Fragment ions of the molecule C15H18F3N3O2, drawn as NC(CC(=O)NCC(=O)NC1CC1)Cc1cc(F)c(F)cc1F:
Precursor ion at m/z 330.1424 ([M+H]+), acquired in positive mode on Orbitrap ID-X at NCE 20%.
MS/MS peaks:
58.0648 100 "C3H8N+", 100.0389 11 "C4H6NO2+"
115.0861 64 "C5H11N2O+", 157.0966 41 "C7H13N2O2+"
174.0520 89 "C8H7F3N+", 273.0840 5 "C12H12F3N2O2+"
330.1419 20 "C15H19F3N3O2+"
